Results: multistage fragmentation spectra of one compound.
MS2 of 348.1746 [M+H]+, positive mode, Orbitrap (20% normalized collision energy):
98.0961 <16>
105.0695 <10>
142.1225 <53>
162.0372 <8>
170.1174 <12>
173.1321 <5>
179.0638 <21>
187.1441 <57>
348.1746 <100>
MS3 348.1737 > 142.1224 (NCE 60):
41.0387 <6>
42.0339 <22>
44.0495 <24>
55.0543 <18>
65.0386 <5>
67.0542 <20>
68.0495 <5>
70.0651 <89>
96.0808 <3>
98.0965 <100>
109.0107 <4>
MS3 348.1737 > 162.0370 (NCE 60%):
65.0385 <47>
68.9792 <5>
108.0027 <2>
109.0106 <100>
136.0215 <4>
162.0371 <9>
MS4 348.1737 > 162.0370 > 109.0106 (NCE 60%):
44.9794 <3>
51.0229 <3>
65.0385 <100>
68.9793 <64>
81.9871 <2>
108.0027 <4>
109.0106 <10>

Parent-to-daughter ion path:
C18H26N3O2S+ -(C10H10N2OS)-> C8H16NO+
C18H26N3O2S+ -(C9H18N2O2)-> C9H8NS+ -(C3H3N)-> C6H5S+
So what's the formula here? C18H25N3O2S
Annotation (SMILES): O=C(CN1CCCCC1CCO)NCCc1nc2ccccc2s1
